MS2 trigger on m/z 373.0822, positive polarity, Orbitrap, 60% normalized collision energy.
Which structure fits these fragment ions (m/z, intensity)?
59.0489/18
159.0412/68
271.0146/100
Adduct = [M+H]+
Fragments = 271.0146 C11H6F3N2OS+, 59.0489 C3H7O+
Formula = C16H15F3N2O3S
Smiles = CCC(C(=O)Nc1nc(-c2c(F)cc(F)cc2F)c(C)s1)C(=O)OC
